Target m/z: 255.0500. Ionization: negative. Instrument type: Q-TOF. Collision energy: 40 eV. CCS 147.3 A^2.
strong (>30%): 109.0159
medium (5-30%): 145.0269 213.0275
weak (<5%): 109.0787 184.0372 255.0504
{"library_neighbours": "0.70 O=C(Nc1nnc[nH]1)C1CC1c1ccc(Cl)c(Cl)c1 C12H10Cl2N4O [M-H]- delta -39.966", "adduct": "[M-H]-", "candidate_formulas": "C10H7F3N4O (+0.3 ppm), C6H13ClN4O5 (-0.7 ppm), C11H16Cl2F2 (-9.5 ppm); 27 CHNOPSFCl formulas within 10 ppm", "formula": "C10H7F3N4O", "precursor_ion": "C10H6F3N4O-", "fragments": "145.0269 C7H4F3-; 109.0159 C3HN4O-", "smiles": "O=C(Nc1nnc[nH]1)c1cccc(C(F)(F)F)c1"}
